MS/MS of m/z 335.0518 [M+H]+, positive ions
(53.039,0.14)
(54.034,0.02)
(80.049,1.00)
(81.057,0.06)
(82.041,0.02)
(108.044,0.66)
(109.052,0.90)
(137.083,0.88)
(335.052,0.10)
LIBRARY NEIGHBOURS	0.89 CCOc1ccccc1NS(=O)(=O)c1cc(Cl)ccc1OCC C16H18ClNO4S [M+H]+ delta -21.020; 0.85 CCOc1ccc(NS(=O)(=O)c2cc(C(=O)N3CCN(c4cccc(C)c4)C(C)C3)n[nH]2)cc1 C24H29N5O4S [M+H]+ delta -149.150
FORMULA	C15H14N2O3S2
PRECURSOR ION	C15H15N2O3S2+
RDBE	10
SMILES	c1cc2ncsc2cc1S(=O)(=O)Nc1ccc(OCC)cc1
NAME	N-(4-ethoxyphenyl)-1,3-benzothiazole-6-sulfonamide
INSTRUMENT	Orbitrap ID-X, MSn scans merged into one pseudo-MS2
COLLISION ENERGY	merged NCE 15/20/40/60
